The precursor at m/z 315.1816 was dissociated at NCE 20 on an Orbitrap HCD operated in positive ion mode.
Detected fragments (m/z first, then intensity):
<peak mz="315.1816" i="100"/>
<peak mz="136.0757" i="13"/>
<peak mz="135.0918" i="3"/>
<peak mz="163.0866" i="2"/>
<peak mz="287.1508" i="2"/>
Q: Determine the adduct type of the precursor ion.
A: [M+H]+
Q: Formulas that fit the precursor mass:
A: C17H22N4O2 (+0.2 ppm), C10H22N10S (-2.0 ppm), C11H28Cl2N6 (-2.9 ppm), C12H22F4N4O (+4.3 ppm); 14 CHNOPSFCl formulas within 5 ppm
Q: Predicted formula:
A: C17H22N4O2
Q: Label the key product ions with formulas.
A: 136.0757 C8H10NO+
Q: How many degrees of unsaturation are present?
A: 9
Q: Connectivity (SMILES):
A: CCOc1ncccc1CNC(=O)C1CCc2nc(C)[nH]c2C1
